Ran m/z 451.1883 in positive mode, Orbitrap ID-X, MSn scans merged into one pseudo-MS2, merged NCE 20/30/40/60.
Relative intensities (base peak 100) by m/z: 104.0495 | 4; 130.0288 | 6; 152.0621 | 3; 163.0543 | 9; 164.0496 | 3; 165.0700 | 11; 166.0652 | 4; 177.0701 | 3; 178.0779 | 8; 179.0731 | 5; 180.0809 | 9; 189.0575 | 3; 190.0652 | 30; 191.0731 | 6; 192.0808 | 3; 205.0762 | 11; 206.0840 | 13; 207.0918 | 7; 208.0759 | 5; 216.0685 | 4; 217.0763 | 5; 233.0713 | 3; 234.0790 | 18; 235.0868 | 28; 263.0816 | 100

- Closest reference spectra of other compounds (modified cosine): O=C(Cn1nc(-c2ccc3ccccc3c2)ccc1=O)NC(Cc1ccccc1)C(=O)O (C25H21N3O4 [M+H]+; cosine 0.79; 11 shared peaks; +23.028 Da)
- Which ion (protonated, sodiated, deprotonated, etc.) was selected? [M+H]+
- Provide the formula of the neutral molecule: C26H22N6O2
- Which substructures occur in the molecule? amide; nitrile; benzene ring; pyridine; piperazine
- SMILES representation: N#Cc1cccnc1N1CCN(C(=O)c2cccc(Cc3n[nH]c(=O)c4ccccc34)c2)CC1
